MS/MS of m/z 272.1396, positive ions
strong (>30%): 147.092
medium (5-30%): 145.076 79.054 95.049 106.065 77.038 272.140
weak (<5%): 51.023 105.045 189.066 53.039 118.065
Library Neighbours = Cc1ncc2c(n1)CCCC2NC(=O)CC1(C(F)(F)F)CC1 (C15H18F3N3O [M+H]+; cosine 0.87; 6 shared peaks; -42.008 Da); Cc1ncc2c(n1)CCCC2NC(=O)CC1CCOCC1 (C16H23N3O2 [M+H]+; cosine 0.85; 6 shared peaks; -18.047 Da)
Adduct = [M+H]+
Candidate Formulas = C7H19ClFN7O (-0.1 ppm), C15H17N3O2 (+0.9 ppm), C10H20F3N3S (-2.5 ppm), C9H23Cl2N5 (-2.7 ppm), C10H18ClN7 (+4.1 ppm); 9 CHNOPSFCl formulas within 5 ppm
Formula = C15H17N3O2
Precursor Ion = C15H18N3O2+
Groups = amide; furan; pyrimidine
Smiles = Cc1ncc2c(n1)CCCC2NC(=O)Cc1ccco1
Instrument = Orbitrap ID-X, MSn scans merged into one pseudo-MS2
Collision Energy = stepped or merged NCE 20/30/40/60
